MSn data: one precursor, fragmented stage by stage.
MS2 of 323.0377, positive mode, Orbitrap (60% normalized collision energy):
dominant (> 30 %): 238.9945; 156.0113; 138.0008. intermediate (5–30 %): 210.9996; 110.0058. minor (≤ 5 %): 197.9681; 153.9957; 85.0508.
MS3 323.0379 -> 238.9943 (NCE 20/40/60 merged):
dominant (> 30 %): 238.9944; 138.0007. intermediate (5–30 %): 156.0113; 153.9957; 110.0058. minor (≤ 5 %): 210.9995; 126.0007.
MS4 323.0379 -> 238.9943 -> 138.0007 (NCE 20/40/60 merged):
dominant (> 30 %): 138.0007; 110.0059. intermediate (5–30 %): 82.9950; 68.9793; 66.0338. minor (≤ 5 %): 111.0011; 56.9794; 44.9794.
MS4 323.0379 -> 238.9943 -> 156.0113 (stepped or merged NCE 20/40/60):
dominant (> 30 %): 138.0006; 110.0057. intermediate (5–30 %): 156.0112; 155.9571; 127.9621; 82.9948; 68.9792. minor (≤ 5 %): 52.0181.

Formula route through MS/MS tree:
C11H11N6O2S2+ -(C2H4N4)-> C9H7N2O2S2+
Fragmented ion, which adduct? [M+H]+. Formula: C11H10N6O2S2. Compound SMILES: c12sccc1nc(SCC(=O)Nc1ncn[nH]1)n(C)c2=O.
